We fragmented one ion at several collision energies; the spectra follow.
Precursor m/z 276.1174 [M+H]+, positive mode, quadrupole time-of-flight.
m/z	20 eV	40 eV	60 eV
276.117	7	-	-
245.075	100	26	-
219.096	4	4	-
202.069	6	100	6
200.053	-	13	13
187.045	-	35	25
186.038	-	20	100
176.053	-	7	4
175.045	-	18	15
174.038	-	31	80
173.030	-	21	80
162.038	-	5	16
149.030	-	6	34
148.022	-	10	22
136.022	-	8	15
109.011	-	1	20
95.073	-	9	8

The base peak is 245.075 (C13H13N2OS+) when the collision energy is low and 186.038 (C11H8NS+) when it is high.
fragments	245.075 C13H13N2OS+; 202.069 C12H12NS+; 200.053 C12H10NS+; 187.045 C11H9NS+; 186.038 C11H8NS+; 175.045 C10H9NS+; 174.038 C10H8NS+; 173.030 C10H7NS+
formula	C14H17N3OS
smiles	CNC(=O)N1CCC(c2nc3ccccc3s2)CC1
